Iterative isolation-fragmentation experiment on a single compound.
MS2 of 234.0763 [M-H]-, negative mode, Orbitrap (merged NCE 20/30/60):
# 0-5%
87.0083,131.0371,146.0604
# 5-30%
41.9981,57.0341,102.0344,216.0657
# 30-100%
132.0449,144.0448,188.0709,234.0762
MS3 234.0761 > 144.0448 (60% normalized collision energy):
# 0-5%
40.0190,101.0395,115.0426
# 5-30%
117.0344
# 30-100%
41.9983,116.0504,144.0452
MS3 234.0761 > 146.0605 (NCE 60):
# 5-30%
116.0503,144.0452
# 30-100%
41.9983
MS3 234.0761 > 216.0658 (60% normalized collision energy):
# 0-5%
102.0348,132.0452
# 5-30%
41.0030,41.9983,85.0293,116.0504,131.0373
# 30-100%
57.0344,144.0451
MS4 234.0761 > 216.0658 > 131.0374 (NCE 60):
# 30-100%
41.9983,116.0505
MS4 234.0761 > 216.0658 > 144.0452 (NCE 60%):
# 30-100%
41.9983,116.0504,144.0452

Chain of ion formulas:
C12H12NO4- -(C3H6O3)-> C9H6NO-
C12H12NO4- -(C3H4O3)-> C9H8NO-
C12H12NO4- -(H2O)-> C12H10NO3- -(C4H5O2)-> C8H5NO-
C12H12NO4- -(H2O)-> C12H10NO3- -(C3H4O2)-> C9H6NO-
FORMULA	C12H13NO4
SMILES	N1(CC(C)(O)C(=O)O)Cc2ccccc2C1=O
